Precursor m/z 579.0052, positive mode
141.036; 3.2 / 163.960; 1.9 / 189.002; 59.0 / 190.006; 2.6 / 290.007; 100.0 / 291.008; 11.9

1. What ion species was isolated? [2M+H]+
2. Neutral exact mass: 288.9991
3. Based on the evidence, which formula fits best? C9H8FN3O3S2
4. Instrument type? Bruker timsTOF Pro 2
5. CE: 40 eV
6. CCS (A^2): 211.7
